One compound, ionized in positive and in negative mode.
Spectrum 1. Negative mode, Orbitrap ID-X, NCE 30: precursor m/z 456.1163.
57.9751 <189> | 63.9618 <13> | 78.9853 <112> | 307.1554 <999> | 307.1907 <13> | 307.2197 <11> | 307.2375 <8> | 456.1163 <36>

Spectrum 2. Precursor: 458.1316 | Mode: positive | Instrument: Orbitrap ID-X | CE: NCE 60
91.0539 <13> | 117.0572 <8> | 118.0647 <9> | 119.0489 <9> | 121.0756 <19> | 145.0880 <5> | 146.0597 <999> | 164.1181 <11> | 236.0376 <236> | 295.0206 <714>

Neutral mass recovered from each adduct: 457.1236 from 456.1163 as [M-H]-; 457.1243 from 458.1316 as [M+H]+.
Q: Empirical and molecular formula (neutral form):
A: C21H23N5O3S2
Q: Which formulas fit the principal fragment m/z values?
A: from the [M+H]+ precursor, 295.0206 C12H11N2O3S2+; 146.0597 C9H8NO+
Q: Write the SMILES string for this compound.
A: O=C(c1ccc(NC2=NC3CS(=O)(=O)CC3S2)cc1)N1CCN(c2ccccn2)CC1
